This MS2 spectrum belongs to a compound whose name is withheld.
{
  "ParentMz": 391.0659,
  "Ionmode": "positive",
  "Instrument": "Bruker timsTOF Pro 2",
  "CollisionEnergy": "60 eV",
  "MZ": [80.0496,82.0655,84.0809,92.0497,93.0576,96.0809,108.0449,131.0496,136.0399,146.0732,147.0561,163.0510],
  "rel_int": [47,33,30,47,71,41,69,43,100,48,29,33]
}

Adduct [M+H]+ -> M = 391.0659 - 1.0073 = 390.0586 Da
The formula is C18H19BrN2O3 (+1.8 ppm, RDBE 10).
My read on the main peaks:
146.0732 C10H10O+, loss of C8H10BrN2O2
136.0399 C7H6NO2+, loss of C11H14BrNO
108.0449 C6H6NO+, loss of C12H14BrNO2
93.0576 C6H7N+, loss of C12H13BrNO3
92.0497 C6H6N+, loss of C12H14BrNO3
Suggested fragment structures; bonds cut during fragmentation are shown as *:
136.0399 *Cc1ncccc1C(=O)O
108.0449 *C(=O)c1cccnc1*
93.0576 *Cc1ncccc1*
92.0497 *Cc1ncccc1*
Name: 2-{[4-(3-bromophenoxy)piperidin-1-yl]methyl}pyridine-3-carboxylic acid; Formula: C18H19BrN2O3; SMILES: O=C(O)c1cccnc1CN1CCC(Oc2cccc(Br)c2)CC1
